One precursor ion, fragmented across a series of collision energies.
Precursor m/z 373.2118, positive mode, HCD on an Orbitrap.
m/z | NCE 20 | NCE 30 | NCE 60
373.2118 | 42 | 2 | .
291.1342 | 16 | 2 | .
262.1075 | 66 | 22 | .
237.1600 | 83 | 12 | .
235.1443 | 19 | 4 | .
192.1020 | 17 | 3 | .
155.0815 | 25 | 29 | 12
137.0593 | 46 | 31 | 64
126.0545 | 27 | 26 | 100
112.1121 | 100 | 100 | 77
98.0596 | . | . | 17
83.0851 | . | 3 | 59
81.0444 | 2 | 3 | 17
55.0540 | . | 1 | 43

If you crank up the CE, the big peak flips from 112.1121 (C7H14N+) to 126.0545 (C6H8NO2+).
Adduct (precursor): [M+H]+. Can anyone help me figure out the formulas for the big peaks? 291.1342 C15H19N2O4+; 262.1075 C14H16NO4+; 237.1600 C13H21N2O2+; 235.1443 C13H19N2O2+; 192.1020 C11H14NO2+; 155.0815 C7H11N2O2+; 137.0593 C8H9O2+; 126.0545 C6H8NO2+. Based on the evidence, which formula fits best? C21H28N2O4. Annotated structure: COc1ccc2c(c1)OCCN(C(=O)C1CC(=O)N(C3CCCCC3)C1)C2.
